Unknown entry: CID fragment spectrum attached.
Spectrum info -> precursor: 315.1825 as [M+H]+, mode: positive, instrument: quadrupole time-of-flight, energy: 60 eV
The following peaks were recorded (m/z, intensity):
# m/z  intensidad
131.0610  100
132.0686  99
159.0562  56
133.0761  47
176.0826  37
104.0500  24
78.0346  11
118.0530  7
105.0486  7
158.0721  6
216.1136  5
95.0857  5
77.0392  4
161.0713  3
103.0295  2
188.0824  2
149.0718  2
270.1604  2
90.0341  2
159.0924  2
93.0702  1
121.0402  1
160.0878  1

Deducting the [M+H]+ adduct from the precursor gives 315.1825 - 1.0073 = 314.1752 Da.
At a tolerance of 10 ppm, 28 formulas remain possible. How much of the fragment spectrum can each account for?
C10H22N10S +0.8 ppm, 73%
C17H22N4O2 +3.0 ppm, 98%
C10H19FN10O +7.9 ppm, 83%
Looks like C17H22N4O2 is the answer: fragments fit, +3.0 ppm, RDBE 9.
Assigned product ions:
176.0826 C9H10N3O+, loss of C8H13NO
159.0562 C9H7N2O+, loss of C8H16N2O
133.0761 C8H9N2+, loss of C9H14N2O2
132.0686 C8H8N2+, loss of C9H15N2O2
131.0610 C8H7N2+, loss of C9H16N2O2
These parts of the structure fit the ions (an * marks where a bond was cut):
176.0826 *NC(=O)c1ccn2c(C)cnc2c1
159.0562 *C(=O)c1ccn2c(C)cnc2c1
133.0761 *c1ccn2c(C)cnc2c1
132.0686 *c1ccn2c(C)cnc2c1
Best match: 3-methyl-N-{[(1r,4r)-4-carbamoylcyclohexyl]methyl}imidazo[1,2-a]pyridine-7-carboxamide (C17H22N4O2), SMILES Cc1cnc2cc(C(=O)NCC3CCC(C(N)=O)CC3)ccn12
